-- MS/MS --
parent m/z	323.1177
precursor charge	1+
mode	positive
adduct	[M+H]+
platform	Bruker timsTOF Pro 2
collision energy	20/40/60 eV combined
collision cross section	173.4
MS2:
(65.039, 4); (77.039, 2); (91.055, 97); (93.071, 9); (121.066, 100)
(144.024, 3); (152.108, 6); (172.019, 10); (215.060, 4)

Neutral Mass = 322.1100
Precursor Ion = C14H19N4O3S+
Fragments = 121.066 C8H9O+, 93.071 C7H9+, 91.055 C7H7+
Diagnostic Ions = 91.055 = benzyl/tropylium; 77.039 = phenyl
Formula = C14H18N4O3S
Rdbe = 8
Groups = amide, methoxy, thioether, benzene ring
Name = N-[(2-methoxyphenyl)methyl]-N-methyl-2-[(4-methyl-5-oxo-4,5-dihydro-1H-1,2,4-triazol-3-yl)sulfanyl]acetamide
Smiles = COc1ccccc1CN(C)C(=O)CSc1n[nH]c(=O)n1C
